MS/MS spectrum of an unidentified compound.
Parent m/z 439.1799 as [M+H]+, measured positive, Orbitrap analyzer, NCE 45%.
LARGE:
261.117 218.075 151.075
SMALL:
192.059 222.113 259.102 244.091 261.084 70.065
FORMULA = C23H26N4O3S
NAME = 2-(3,4-DIMETHOXYPHENYL)-1-{4-[5-(4-METHYL-1,3-THIAZOL-2-YL)PYRIDIN-2-YL]PIPERAZIN-1-YL}ETHAN-1-ONE
SMILES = COc1ccc(CC(=O)N2CCN(c3ccc(-c4nc(C)cs4)cn3)CC2)cc1OC
